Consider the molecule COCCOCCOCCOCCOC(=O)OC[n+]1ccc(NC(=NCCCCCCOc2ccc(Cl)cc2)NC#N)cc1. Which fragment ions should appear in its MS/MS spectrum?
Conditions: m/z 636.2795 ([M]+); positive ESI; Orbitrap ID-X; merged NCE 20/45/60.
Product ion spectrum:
strong (>30%): 120.0555 [C6H6N3+] 59.0490 [C3H7O+]
medium (5-30%): 103.0752 [C5H11O2+] 95.0602 [C5H7N2+] 55.0541 [C4H7+] 330.1383 [C18H21ClN3O+] 83.0853 [C6H11+] 132.0556 [C7H6N3+]
